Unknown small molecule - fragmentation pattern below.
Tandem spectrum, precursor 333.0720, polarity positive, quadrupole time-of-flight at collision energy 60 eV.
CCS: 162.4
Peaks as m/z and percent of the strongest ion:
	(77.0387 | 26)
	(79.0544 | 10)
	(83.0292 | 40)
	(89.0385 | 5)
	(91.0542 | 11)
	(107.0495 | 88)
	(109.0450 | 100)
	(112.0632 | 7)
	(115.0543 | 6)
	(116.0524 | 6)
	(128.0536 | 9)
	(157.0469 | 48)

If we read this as [M+H]+, the neutral should be 333.0720 - 1.0073 = 332.0647 Da.
Accurate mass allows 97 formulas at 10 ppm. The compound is C13H14F2N2O4S (+1.5 ppm, 7 rings plus double bonds).
Here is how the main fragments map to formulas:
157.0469 C8H7F2O+, loss of C5H8N2O3S
112.0632 C5H8N2O+, loss of C8H7F2O3S
109.0450 C7H6F+, loss of C6H9FN2O4S
107.0495 C7H7O+, loss of C6H8F2N2O3S
91.0542 C7H7+, loss of C6H8F2N2O4S; benzyl/tropylium
89.0385 C7H5+, loss of C6H10F2N2O4S
79.0544 C6H7+, loss of C7H8F2N2O4S
77.0387 C6H5+, loss of C7H10F2N2O4S; phenyl
Substructures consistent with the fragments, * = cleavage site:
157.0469 *Cc1cccc(OC(F)F)c1
112.0632 *Cc1nnc(CC)o1
107.0495 *Cc1cccc(O*)c1
91.0542 *Cc1cccc(*)c1
Conclusion: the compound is CCc1nnc(CS(=O)(=O)Cc2cccc(OC(F)F)c2)o1, formula C13H14F2N2O4S.
